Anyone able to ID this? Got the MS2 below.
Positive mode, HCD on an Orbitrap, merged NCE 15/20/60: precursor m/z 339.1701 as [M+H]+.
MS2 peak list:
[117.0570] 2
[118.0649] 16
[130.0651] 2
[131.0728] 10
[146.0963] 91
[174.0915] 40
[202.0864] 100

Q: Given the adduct [M+H]+, what is the neutral mass? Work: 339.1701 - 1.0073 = 338.1628 Da.
Got 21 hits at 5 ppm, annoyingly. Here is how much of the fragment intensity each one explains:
C20H22N2O3 -0.6 ppm, 100%
C15H23ClN6O +1.9 ppm, 100%
C14H23N6O2P +2.4 ppm, 100%
Fragment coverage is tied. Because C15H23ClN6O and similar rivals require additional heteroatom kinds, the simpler C20H22N2O3 is chosen (-0.6 ppm; RDBE 11).
Fragment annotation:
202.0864 C12H12NO2+, loss of C8H11NO
174.0915 C11H12NO+, loss of C9H11NO2
146.0963 C10H12N+, loss of C10H11NO3
131.0728 C9H9N+, loss of C11H14NO3
118.0649 C8H8N+, loss of C12H15NO3
Substructures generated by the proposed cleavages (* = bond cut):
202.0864 *C(=O)CN1C(=O)CCCc2ccccc21
174.0915 *CN1C(=O)CCCc2ccccc21
Our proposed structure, O=C(CN1C(=O)CCCc2ccccc21)NCCOc1ccccc1, matches the formula C20H22N2O3.
